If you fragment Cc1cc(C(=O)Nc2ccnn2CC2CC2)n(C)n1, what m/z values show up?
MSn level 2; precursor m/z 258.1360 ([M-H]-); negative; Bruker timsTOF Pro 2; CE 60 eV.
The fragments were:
92.027: 3% [C4H2N3-] / 95.061: 13% [C5H7N2-] / 106.043: 11% / 108.020: 100% [C4H2N3O-] / 120.020: 20% [C5H2N3O-]
